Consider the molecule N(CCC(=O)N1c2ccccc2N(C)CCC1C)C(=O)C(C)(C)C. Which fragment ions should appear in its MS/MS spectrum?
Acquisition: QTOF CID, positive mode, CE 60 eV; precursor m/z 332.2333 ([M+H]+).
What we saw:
mzs: [135.092,119.061,120.069,133.077,159.092,147.092,161.108,106.066]
intensities: [1.00,0.65,0.51,0.51,0.30,0.24,0.20,0.15]
label: ["C8H11N2+","C7H7N2+","C7H8N2+","C8H9N2+","C10H11N2+","C9H11N2+","C10H13N2+","C7H8N+"]
